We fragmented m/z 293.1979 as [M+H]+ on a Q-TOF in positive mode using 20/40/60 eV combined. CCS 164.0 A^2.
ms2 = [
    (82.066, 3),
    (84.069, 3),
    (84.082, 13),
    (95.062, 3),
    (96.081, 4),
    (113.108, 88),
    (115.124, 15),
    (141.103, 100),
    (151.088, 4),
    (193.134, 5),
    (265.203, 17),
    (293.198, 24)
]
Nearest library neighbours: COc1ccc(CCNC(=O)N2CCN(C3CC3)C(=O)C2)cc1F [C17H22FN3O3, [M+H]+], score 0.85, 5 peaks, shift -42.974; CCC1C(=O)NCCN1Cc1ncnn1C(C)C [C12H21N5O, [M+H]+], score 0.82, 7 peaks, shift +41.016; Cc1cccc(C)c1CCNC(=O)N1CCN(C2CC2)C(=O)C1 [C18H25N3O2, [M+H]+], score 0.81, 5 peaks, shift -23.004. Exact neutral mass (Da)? 292.1899. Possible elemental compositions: C12H25FN4O3 (-1.5 ppm), C15H24N4O2 (+2.4 ppm), C13H29N2O3P (-3.3 ppm), C12H28N4O2S (-9.2 ppm); 10 CHNOPSFCl formulas within 10 ppm. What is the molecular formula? C15H24N4O2. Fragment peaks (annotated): 265.203 C14H25N4O+, 193.134 C11H17N2O+, 151.088 C8H11N2O+, 141.103 C7H13N2O+, 115.124 C6H15N2+, 113.108 C6H13N2+, 96.081 C6H10N+, 84.082 C5H10N+. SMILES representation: CCC1C(=O)NCCN1CC1CCOC1c1ccnn1C.
